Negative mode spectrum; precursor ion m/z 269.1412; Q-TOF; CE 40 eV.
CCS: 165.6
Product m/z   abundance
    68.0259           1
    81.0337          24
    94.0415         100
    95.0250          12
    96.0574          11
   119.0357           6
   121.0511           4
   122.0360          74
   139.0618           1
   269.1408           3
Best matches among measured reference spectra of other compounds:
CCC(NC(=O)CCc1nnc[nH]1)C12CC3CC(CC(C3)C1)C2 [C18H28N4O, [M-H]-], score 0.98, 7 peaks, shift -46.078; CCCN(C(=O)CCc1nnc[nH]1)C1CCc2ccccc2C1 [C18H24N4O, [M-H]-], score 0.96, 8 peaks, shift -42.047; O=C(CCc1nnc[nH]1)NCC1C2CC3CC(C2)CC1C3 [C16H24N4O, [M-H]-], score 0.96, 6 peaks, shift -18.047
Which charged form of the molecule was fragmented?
[M-H]-
Neutral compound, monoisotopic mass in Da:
270.1481
Molecular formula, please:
C15H18N4O
Formula, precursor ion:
C15H17N4O-
Contained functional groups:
amide, benzene ring
Structure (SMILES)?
O=C(CCc1nnc[nH]1)NC(c1ccccc1)C1CC1
